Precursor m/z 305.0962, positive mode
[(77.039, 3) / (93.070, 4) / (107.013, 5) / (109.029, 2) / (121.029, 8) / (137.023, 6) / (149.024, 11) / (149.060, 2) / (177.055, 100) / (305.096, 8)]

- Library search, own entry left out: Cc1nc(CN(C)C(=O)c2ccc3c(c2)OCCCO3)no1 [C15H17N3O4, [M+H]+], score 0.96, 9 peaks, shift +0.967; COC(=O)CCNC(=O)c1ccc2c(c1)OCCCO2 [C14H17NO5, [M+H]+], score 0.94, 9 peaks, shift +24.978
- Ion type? [M+H]+
- Theoretical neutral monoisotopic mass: 304.0882
- Which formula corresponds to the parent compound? C15H16N2O3S
- Sum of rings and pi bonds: 9
- Structure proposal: Cc1csc(CNC(=O)c2ccc3c(c2)OCCCO3)n1
- Assigned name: N-[(4-methyl-1,3-thiazol-2-yl)methyl]-3,4-dihydro-2H-1,5-benzodioxepine-7-carboxamide
- Which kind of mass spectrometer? Bruker timsTOF Pro 2
- Collision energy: 20/40/60 eV combined
- Collision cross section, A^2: 173.1
